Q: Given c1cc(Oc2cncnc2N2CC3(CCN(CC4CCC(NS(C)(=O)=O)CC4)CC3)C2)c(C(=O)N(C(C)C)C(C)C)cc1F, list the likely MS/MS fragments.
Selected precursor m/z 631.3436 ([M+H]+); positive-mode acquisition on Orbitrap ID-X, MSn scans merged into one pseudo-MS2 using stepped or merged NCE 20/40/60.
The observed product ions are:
42.0339 8
55.0543 22
67.0542 22
79.0542 8
81.0697 8
82.0649 9
93.0698 10
94.0651 7
95.0854 63
96.0807 21
109.0884 7
110.0963 100
124.1118 15
190.0300 11
232.0521 25
244.0521 15
262.0628 8
299.1797 6
341.1417 27
631.3442 28
